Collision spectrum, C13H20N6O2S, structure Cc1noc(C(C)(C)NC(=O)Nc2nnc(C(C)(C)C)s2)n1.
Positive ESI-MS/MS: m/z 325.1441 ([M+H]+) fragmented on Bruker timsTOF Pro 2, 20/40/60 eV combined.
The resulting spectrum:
**>30%** 184.055 [C7H10N3OS+]
**5-30%** 127.992 [C3H2N3OS+], 158.075 [C6H12N3S+]
**<5%** 102.013 [C2H4N3S+], 142.098 [C6H12N3O+], 325.145 [C13H21N6O2S+]
CCS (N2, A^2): 180.1
